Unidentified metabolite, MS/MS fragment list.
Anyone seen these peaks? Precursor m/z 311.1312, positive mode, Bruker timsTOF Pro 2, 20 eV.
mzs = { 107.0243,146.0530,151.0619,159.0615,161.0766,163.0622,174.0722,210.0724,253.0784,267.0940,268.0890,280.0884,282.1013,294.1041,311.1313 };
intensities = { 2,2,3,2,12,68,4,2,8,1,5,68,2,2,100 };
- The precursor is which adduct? [M+H]+
- Mass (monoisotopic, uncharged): 310.1230
- What's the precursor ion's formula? C17H16FN4O+
- The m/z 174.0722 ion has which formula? C11H9FN+
- Which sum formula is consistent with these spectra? C17H15FN4O
- Ring/double-bond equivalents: 12
- Which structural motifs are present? aniline nitrogen; benzene ring; pyrimidine; aryl fluoride
- In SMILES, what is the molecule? Cc1noc2ncnc(N3CC=C(c4ccccc4F)CC3)c12
